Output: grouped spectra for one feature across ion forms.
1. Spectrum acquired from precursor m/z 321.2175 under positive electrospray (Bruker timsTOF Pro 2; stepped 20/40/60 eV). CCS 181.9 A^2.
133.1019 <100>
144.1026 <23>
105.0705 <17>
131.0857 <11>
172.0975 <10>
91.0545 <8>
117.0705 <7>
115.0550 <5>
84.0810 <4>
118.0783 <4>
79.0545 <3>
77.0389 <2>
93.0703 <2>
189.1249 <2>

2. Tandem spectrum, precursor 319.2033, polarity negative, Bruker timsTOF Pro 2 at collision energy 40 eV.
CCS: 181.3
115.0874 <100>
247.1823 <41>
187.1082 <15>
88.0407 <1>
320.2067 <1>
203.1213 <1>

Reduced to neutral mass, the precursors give 320.2102 from 321.2175 as [M+H]+; 320.2106 from 319.2033 as [M-H]-.
1. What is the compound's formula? C18H28N2O3
2. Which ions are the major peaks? from the [M-H]- precursor, 247.1823 C15H23N2O-; 187.1082 C8H15N2O3-; 115.0874 C5H11N2O-
3. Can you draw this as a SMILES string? COCC(=O)NC(C(=O)NC(C)c1cccc(C)c1C)C(C)C
4. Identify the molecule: (2S)-N-[1-(2,3-dimethylphenyl)ethyl]-2-(2-methoxyacetamido)-3-methylbutanamide
